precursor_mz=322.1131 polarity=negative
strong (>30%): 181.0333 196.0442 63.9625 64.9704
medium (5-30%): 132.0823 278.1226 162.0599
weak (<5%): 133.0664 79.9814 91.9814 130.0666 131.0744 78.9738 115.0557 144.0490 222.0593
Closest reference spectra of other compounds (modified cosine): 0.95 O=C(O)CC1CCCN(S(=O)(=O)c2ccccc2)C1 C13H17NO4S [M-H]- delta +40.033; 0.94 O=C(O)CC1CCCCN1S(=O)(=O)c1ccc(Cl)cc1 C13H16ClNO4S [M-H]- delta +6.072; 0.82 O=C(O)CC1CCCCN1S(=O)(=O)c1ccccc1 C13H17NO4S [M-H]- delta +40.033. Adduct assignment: [M-H]-. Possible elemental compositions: C9H18F5N5S (+0.2 ppm), C13H22FNO5S (+0.3 ppm), C18H23Cl2N (-1.2 ppm), C16H21NO4S (+3.9 ppm), C15H24Cl2FNO (-4.7 ppm); 22 CHNOPSFCl formulas within 5 ppm. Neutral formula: C16H21NO4S. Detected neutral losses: CO2 (carbon dioxide) to 278.1226. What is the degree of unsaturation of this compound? 7. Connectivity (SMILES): O=C(O)CC1CCCCN1S(=O)(=O)c1ccc2c(c1)CCC2. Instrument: Orbitrap ID-X. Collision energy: NCE 60.
